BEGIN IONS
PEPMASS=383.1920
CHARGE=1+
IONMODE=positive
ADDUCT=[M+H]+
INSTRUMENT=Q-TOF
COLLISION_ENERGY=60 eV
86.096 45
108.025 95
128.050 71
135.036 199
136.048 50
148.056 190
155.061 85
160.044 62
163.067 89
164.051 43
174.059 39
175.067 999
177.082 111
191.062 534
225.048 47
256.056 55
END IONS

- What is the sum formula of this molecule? C18H27FN4O2S
- Can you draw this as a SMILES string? Cc1cnn(-c2ccc(S(=O)(=O)NCCN(C(C)C)C(C)C)cc2F)c1
